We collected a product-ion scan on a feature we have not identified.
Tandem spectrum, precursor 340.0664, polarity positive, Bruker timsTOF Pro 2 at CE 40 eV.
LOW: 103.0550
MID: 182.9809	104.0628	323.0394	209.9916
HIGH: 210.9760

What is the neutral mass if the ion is [M+H]+? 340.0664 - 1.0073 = 339.0591 Da.
Elemental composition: C14H18BrN3O2, +2.6 ppm, RDBE 7.
The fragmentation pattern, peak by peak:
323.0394 C14H16BrN2O2+, loss of ammonia (H3N)
210.9760 C9H8BrO+, loss of C5H11N3O
209.9916 C9H9BrN+, loss of C5H10N2O2
182.9809 C8H8Br+, loss of C6H11N3O2
104.0628 C8H8+, loss of C6H11BrN3O2
Correct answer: Cc1cc(C(=O)NC2CCN(C(N)=O)C2)c(C)cc1Br with formula C14H18BrN3O2
